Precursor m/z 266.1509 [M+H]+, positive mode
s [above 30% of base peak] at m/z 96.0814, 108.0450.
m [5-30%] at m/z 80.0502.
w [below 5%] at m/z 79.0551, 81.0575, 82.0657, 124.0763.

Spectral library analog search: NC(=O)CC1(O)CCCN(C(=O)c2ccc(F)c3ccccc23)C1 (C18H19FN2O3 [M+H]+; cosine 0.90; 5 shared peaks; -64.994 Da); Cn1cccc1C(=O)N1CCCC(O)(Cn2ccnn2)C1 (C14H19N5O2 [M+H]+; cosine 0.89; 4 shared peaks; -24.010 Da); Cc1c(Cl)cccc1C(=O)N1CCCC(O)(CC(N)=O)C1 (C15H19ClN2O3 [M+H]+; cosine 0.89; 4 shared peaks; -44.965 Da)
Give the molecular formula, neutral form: C13H19N3O3
Groups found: amide, alcohol, piperidine
Top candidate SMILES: Cc1[nH]ccc1C(=O)N1CCCC(O)(CC(N)=O)C1
Instrument: Bruker timsTOF Pro 2
CE: 60 eV
Collision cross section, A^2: 157.2
